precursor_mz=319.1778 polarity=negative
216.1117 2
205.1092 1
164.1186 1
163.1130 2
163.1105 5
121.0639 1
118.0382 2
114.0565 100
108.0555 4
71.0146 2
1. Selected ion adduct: [M-H]-
2. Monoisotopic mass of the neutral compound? 320.1848
3. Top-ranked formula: C16H24N4O3
4. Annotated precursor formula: C16H23N4O3-
5. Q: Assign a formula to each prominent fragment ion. 114.0565 C5H8NO2-, 108.0555 C5H6N3-
6. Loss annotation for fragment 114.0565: C11H15N3O
7. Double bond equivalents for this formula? 7
8. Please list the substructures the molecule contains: carboxylic acid; urea; pyrazole
9. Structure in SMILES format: Cn1cc(NC(=O)NC2CC(C(=O)O)C2)c(C2CCCCC2)n1
10. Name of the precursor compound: 3-{[(3-cyclohexyl-1-methyl-1H-pyrazol-4-yl)carbamoyl]amino}cyclobutane-1-carboxylic acid
11. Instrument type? Bruker timsTOF Pro 2
12. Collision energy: 60 eV
13. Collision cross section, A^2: 185.3
